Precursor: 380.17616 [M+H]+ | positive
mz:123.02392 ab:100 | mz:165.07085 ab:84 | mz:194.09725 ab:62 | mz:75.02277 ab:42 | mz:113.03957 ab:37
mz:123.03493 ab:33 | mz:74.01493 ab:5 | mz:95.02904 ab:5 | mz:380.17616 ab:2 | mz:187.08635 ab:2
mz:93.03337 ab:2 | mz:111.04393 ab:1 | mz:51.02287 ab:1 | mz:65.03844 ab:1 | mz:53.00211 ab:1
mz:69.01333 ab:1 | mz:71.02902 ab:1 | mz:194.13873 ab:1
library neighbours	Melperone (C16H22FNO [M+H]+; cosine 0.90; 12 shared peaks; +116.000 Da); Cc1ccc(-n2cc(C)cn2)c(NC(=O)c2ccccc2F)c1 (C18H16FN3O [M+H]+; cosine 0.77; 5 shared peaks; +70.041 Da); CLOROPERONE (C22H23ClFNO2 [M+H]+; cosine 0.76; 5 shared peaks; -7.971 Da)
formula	C22H22FN3O2
fragments	194.09725 C11H13FNO+; 165.07085 C10H10FO+; 123.02392 C7H4FO+
smiles	c1ccc2c(c1)[nH]c(=O)n2C1=CCN(CCCC(=O)c2ccc(F)cc2)CC1
name	droperidol
instrument	Orbitrap ID-X, MSn scans merged into one pseudo-MS2
collision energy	NCE 20/30/40/60 merged
